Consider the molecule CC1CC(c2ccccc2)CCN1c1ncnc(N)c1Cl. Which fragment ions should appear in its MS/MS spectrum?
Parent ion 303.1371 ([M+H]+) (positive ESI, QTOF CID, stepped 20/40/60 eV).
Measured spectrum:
# Major (over 30%)
303.137 [C16H20ClN4+]; 157.028 [C5H6ClN4+]
# Moderate (5 to 30%)
145.028 [C4H6ClN4+]; 144.020 [C4H5ClN4+]; 137.083 [C6H9N4+]; 131.086 [C10H11+]; 129.009 [C4H4ClN3+]; 117.070 [C9H9+]; 91.054 [C7H7+]
# Minor (up to 5%)
115.055 [C9H7+]
Ion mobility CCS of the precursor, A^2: 175.2
